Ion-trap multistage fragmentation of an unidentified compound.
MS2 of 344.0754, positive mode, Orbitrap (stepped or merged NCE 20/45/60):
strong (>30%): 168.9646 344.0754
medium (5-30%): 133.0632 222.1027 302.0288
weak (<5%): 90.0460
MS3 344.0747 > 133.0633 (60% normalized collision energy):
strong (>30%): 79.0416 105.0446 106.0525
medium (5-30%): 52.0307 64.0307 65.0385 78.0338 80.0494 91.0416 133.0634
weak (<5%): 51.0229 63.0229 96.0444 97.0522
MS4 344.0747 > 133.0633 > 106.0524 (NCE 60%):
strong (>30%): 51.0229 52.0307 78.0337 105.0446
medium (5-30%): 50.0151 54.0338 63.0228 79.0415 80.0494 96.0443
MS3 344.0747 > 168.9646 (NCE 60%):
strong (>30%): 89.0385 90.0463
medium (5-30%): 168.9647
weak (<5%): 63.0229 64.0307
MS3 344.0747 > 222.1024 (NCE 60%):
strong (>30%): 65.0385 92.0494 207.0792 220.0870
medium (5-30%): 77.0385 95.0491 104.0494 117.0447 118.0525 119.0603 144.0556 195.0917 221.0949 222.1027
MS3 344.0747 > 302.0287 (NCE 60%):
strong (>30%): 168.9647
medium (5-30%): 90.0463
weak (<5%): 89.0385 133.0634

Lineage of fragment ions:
C17H19BrN3+ -(C10H12Br)-> C7H7N3+ -(CHN)-> C6H6N2+
C17H19BrN3+ -(C10H13N3)-> C7H6Br+
C17H19BrN3+ -(C3H7Br)-> C14H12N3+
C17H19BrN3+ -(C3H6)-> C14H13BrN3+
ADDUCT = [M+H]+
FORMULA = C17H18BrN3
SMILES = CC(C)n1c(NCc2ccc(Br)cc2)nc2ccccc21
NAME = N-[(4-BROMOPHENYL)METHYL]-1-(PROPAN-2-YL)-1H-1,3-BENZODIAZOL-2-AMINE
